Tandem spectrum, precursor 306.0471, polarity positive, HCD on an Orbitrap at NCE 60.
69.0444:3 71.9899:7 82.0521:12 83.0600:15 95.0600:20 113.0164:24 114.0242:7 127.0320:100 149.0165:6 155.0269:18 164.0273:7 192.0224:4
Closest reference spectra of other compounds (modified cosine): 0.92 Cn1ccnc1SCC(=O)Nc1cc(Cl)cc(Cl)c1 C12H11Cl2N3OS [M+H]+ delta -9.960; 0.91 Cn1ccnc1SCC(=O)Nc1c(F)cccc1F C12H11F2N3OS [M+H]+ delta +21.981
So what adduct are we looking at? [M+H]+
Formulas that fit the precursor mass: C8H16FNO6S2 (-1.6 ppm), C7H11F4N5S2 (+2.0 ppm), C12H11N5OS2 (-2.2 ppm); 30 CHNOPSFCl formulas within 5 ppm
Elemental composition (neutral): C12H11N5OS2
What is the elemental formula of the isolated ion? C12H12N5OS2+
The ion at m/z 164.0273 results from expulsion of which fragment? C5H6N2OS
Calculate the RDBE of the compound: 10
Structure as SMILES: Cn1ccnc1SCC(=O)Nc1cccc2nsnc12
